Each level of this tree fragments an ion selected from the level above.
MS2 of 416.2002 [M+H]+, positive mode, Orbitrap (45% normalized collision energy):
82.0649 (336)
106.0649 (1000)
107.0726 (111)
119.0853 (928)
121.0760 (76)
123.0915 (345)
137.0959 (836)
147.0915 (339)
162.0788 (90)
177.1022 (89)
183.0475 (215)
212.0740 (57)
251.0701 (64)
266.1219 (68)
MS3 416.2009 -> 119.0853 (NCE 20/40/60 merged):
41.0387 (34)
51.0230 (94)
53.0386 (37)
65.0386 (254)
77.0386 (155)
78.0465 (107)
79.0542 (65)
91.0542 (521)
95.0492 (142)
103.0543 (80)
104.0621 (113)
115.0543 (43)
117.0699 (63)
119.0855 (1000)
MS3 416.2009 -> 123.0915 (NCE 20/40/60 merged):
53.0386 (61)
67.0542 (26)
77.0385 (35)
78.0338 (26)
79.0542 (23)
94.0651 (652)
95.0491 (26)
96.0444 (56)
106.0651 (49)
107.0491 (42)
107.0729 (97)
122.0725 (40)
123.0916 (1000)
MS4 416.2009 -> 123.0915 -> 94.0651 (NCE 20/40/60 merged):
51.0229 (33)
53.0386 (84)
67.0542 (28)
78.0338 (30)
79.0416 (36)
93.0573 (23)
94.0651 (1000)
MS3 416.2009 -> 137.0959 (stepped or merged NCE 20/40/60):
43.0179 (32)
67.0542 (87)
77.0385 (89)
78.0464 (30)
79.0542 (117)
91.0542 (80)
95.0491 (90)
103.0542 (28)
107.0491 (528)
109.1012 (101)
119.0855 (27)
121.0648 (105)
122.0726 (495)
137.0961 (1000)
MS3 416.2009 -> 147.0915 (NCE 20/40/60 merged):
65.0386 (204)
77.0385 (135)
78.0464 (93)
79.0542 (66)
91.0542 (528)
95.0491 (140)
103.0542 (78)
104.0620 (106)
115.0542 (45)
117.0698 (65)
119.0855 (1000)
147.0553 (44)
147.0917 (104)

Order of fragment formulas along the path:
C22H30N3O3S+ -(C13H19N3O3S)-> C9H11+
C22H30N3O3S+ -(C15H19NO3S)-> C7H11N2+ -(CH3N)-> C6H8N+
C22H30N3O3S+ -(C13H19NO3S)-> C9H11N2+
{"formula": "C22H29N3O3S", "smiles": "Cc1cc(C)c(S(=O)(=O)N2CCC(C(=O)NCc3ccc(C)nc3)CC2)c(C)c1"}
